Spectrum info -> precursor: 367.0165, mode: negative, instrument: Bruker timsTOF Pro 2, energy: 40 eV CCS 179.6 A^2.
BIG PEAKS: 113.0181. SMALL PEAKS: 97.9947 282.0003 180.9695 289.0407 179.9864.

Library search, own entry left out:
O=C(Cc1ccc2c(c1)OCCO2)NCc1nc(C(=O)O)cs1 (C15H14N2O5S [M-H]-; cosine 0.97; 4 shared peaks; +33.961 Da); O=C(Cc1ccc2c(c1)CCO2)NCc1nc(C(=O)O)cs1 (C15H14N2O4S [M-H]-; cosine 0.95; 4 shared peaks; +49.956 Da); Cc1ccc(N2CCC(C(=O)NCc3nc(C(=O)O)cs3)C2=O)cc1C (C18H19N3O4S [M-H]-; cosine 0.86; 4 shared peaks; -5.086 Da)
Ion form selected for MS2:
[M-H]-
Elemental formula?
C15H13ClN2O5S
Mass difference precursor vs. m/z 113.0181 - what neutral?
C11H7ClO5
Write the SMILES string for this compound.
O=C(Cc1cc(Cl)c2c(c1)OCCO2)NCc1nc(C(=O)O)cs1
